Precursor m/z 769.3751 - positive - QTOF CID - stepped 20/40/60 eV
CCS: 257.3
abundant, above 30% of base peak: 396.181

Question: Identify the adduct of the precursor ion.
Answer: [2M+Na]+
Question: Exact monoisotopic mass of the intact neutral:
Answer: 373.1914
Question: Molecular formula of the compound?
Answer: C19H24FN5O2
Question: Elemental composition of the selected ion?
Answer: C38H48F2N10NaO4+
Question: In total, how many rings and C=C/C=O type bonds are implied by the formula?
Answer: 10
